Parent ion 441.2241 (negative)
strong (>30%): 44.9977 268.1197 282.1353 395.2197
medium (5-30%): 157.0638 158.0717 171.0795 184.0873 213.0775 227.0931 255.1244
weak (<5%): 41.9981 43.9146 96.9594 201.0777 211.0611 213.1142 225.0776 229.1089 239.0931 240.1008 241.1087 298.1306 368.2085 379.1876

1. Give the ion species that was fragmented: [M+HCOO]-
2. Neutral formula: C21H28N6O2
3. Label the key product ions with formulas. 395.2197 C21H27N6O2-, 282.1353 C15H16N5O-, 268.1197 C14H14N5O-, 227.0931 C12H11N4O-, 171.0795 C10H9N3-
4. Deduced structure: CNc1ncnc2cc(C(=O)N3CCN(CC(=O)N4CCCCC4)CC3)ccc12
5. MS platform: Orbitrap ID-X
6. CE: NCE 60%
